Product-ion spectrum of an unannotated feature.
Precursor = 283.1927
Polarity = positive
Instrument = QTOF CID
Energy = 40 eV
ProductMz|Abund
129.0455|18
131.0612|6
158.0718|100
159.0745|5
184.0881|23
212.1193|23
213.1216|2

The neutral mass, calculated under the [M+H]+ assumption, is 283.1927 - 1.0073 = 282.1854 Da.
Candidates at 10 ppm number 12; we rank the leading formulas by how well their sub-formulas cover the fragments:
C17H22N4 +3.5 ppm, 96%
C9H26N6O2S +5.8 ppm, 69%
C7H20F2N10 +4.9 ppm, 29%
C16H26O4 +8.2 ppm, 0%
Formula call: C17H22N4 | +3.5 ppm | RDBE 9
Candidate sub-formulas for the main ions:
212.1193 C13H14N3+, loss of pyrrolidine (C4H9N)
184.0881 C11H10N3+, loss of C6H13N
158.0718 C9H8N3+, loss of C8H15N
131.0612 C8H7N2+, loss of C9H16N2
129.0455 C8H5N2+, loss of C9H18N2
Note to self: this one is c1ccc2nc(N3CCC(N4CCCC4)CC3)cnc2c1, C17H22N4.
